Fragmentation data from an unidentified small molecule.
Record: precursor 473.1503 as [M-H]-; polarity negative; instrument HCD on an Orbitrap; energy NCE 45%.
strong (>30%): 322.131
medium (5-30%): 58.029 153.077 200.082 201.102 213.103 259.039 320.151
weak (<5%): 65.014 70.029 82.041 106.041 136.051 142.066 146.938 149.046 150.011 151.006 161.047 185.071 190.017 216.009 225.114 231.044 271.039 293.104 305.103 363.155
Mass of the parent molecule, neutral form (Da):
474.1571
Which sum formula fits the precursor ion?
C25H22ClN6O2-
Q: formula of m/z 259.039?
C12H8ClN4O-
Product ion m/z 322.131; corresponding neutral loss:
C8H6ClN
Formula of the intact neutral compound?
C25H23ClN6O2
Unsaturation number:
17
Notes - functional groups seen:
amide, benzene ring, indole, aryl chloride
Structure, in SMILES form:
O=C(CCCc1nnc2c(=O)n(-c3ccc(Cl)cc3)ccn12)NCCc1c[nH]c2ccccc12
Which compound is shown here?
4-[7-(4-CHLOROPHENYL)-8-OXO-7H,8H-[1,2,4]TRIAZOLO[4,3-A]PYRAZIN-3-YL]-N-[2-(1H-INDOL-3-YL)ETHYL]BUTANAMIDE
